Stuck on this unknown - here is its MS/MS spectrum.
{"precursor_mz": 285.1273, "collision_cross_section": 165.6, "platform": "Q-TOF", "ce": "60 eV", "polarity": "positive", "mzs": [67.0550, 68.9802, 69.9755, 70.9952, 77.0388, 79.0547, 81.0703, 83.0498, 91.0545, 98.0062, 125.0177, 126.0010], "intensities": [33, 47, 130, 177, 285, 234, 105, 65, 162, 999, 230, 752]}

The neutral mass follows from [M+H]+ as 285.1273 - 1.0073 = 284.1200 Da.
30 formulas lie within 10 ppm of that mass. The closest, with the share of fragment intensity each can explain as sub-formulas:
C13H20N2O3S +2.0 ppm, 100%
C10H18F2N2O5 +5.8 ppm, 73%
C11H17FN6S -6.8 ppm, 100%
C13H17FN2O4 +9.8 ppm, 87%
Peak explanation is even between C13H20N2O3S and C11H17FN6S. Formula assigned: C13H20N2O3S (+2.0 ppm, RDBE 5).
Annotated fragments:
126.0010 C5H4NOS+, loss of C8H17NO2
125.0177 C5H5N2S+, loss of C8H16O3
98.0062 C4H4NS+, loss of C9H17NO3
79.0547 C6H7+, loss of C7H14N2O3S
77.0388 C6H5+, loss of C7H16N2O3S
Interpreted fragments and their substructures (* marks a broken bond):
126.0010 *C(=O)c1cc(C)sn1
98.0062 *c1cc(C)sn1
The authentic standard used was N-[2-methoxy-1-(oxan-4-yl)ethyl]-5-methyl-1,2-thiazole-3-carboxamide, C13H20N2O3S, SMILES Cc1cc(C(=O)NC(COC)C2CCOCC2)ns1.
